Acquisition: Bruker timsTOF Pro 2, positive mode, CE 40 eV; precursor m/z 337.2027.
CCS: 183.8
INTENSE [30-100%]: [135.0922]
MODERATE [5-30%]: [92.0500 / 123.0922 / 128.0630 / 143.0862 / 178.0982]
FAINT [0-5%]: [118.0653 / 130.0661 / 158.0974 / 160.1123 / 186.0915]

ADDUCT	[M+H]+
FORMULA	C20H24N4O
SMILES	CN(C)c1ncccc1CNC(=O)N1Cc2ccccc2C2(CC2)C1
